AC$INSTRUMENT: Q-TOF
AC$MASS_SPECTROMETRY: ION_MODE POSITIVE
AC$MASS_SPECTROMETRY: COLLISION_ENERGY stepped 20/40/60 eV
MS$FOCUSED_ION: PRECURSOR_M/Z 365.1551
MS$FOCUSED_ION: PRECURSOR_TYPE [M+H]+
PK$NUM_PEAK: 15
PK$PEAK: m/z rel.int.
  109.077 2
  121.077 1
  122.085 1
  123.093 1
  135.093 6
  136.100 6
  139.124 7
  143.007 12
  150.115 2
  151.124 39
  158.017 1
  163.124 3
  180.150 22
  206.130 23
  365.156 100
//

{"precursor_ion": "C18H23ClFN4O+", "formula": "C18H22ClFN4O", "rdbe": "9", "groups": "urea, benzene ring, imidazole, aryl fluoride, aryl chloride", "smiles": "CC(C)c1nc2c(n1C)CCN(C(=O)NCc1ccc(F)c(Cl)c1)C2"}
